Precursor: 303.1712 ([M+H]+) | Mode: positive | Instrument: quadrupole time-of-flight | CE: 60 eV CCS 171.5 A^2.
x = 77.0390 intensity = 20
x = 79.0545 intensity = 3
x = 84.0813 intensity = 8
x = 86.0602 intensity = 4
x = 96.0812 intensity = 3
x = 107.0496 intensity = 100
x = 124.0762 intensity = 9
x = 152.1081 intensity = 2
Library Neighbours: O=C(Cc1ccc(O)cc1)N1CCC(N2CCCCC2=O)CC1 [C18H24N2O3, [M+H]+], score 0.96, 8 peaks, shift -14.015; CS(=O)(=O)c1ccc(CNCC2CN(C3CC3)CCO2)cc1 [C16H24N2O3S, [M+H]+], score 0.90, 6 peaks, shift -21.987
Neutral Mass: 302.1630
Candidate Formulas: C12H25F3N2OS (-0.2 ppm), C14H23FN2O4 (-0.9 ppm), C15H27O4P (-2.6 ppm), C17H22N2O3 (+2.9 ppm), C14H26ClF3O (+5.0 ppm); 22 CHNOPSFCl formulas within 10 ppm
Formula: C17H22N2O3
Fragments: 124.0762 C7H10NO+, 107.0496 C7H7O+, 86.0602 C4H8NO+, 84.0813 C5H10N+, 77.0390 C6H5+
Smiles: O=C(Cc1ccc(O)cc1)N1CCC(N2CCCC2=O)CC1
